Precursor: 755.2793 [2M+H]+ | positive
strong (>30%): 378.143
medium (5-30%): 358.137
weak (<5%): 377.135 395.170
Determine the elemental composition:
C19H18F3N3O2
Parent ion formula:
C38H37F6N6O4+
Unsaturation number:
11
Proposed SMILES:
CC(=O)Nc1ccc(NC2CCN(c3ccccc3)C2=O)c(C(F)(F)F)c1
MS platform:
Bruker timsTOF Pro 2
Energy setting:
20 eV
Collision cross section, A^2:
256.0
